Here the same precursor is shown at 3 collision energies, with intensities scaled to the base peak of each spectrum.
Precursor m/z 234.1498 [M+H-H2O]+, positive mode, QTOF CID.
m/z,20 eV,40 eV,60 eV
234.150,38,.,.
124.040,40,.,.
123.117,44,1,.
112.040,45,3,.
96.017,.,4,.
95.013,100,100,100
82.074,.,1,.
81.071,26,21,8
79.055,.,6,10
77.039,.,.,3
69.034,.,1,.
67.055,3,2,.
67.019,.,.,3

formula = C14H21NO3
smiles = c1occc1C(=O)NCC(C)(O)C1CCCCC1
